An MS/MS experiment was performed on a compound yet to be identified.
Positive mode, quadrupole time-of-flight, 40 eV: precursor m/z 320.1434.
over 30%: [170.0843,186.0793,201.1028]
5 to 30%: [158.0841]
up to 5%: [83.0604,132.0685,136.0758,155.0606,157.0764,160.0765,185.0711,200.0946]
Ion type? [M+H]+. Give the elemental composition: C16H21N3O2S. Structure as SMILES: COc1ccc(C(NC(=O)CCSC)c2nccn2C)cc1.
